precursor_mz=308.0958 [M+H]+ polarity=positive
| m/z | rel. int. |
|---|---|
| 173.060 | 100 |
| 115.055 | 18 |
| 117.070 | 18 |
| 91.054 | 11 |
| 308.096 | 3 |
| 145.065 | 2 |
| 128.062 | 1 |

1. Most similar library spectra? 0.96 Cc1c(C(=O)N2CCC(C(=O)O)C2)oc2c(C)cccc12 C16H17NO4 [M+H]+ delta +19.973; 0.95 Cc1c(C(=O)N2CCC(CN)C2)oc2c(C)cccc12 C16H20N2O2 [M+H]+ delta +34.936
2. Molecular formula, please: C15H17NO4S
3. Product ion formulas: 173.060 C11H9O2+; 117.070 C9H9+; 115.055 C9H7+
4. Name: N-(1,1-dioxo-1lambda6-thiolan-3-yl)-3,6-dimethyl-1-benzofuran-2-carboxamide
5. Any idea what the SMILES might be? c1cc2c(C)c(C(=O)NC3CCS(=O)(=O)C3)oc2cc1C
6. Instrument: Bruker timsTOF Pro 2
7. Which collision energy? stepped 20/40/60 eV
8. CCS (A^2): 170.9
